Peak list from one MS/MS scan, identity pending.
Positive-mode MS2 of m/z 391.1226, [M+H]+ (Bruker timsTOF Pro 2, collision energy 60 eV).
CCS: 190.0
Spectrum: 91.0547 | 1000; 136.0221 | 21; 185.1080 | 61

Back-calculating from [M+H]+, 391.1226 - 1.0073 yields a neutral mass of 390.1153 Da.
Of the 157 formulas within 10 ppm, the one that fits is C21H18N4O2S (+0.7 ppm, RDBE 15).
Fragment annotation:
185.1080 C12H13N2+, loss of C9H6N2O2S
91.0547 C7H7+, loss of C14H12N4O2S; benzyl/tropylium
Record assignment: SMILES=O=C(CCc1nc(-c2ccsc2)no1)N(Cc1ccccc1)c1ccncc1; formula=C21H18N4O2S
